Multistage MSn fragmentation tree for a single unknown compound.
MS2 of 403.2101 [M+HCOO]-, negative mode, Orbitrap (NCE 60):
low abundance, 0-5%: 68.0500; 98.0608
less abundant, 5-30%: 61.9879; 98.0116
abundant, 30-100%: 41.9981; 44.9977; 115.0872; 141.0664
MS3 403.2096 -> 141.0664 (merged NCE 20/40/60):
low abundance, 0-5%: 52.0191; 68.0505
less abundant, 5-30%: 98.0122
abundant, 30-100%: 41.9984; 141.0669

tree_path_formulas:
C19H27N6O4- -(C13H18N4O2)-> C6H9N2O2-
Molecular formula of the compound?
C18H26N6O2
Structure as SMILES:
CCCc1c(NC(=O)NC(CCC)C(N)=O)cnn1-c1cc(C)ccn1
